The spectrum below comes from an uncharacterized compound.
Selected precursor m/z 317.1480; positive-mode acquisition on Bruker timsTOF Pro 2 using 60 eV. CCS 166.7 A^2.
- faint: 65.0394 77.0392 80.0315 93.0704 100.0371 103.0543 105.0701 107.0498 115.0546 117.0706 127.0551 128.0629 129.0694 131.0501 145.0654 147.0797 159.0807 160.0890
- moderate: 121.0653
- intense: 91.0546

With [M+H]+ as the ion type, we get M = 317.1480 - 1.0073 = 316.1407.
Accurate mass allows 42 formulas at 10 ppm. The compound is C15H19F3N2O2 (+2.7 ppm, 6 rings plus double bonds).
My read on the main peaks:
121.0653 C8H9O+, loss of C7H11F3N2O
115.0546 C9H7+, loss of C6H13F3N2O2
93.0704 C7H9+, loss of C8H11F3N2O2
91.0546 C7H7+, loss of C8H13F3N2O2; benzyl/tropylium
Which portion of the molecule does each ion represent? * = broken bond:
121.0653 *Cc1ccccc1OC
93.0704 *Cc1ccccc1*
91.0546 *Cc1ccccc1*
Answer: C15H19F3N2O2, COc1ccccc1CC1CCCN1C(=O)NCC(F)(F)F
